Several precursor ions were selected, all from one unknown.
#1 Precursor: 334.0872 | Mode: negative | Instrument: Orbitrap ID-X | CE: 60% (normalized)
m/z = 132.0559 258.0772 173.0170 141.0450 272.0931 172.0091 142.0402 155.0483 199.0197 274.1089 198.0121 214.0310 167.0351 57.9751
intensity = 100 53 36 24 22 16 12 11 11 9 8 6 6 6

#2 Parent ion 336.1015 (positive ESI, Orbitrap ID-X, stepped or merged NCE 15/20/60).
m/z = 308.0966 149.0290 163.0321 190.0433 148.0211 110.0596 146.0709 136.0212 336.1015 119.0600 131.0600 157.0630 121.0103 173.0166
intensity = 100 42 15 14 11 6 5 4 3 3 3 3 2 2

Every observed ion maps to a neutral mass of 335.0945 from 334.0872 as [M-H]-; 335.0942 from 336.1015 as [M+H]+.
Question: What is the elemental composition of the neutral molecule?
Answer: C16H13N7S
Question: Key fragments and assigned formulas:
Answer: from the [M+H]+ precursor, 190.0433 C9H8N3S+
Question: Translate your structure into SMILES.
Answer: Cc1cccnc1Nc1nc(-c2cccc(-n3cnnn3)c2)cs1
